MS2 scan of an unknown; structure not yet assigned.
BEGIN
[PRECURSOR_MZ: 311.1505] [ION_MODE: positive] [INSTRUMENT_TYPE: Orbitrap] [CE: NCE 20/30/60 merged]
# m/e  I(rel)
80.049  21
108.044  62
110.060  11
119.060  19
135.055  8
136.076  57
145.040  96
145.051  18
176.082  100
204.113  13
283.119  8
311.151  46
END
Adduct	[M+H]+
Neutral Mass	310.1430
Precursor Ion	C17H19N4O2+
Fragments	176.082 C9H10N3O+, 145.040 C8H5N2O+, 108.044 C6H6NO+
Formula	C17H18N4O2
Smiles	CCOc1ncccc1CN(C)C(=O)c1ccc2nc[nH]c2c1
Name	N-[(2-ETHOXYPYRIDIN-3-YL)METHYL]-N-METHYL-1H-1,3-BENZODIAZOLE-5-CARBOXAMIDE
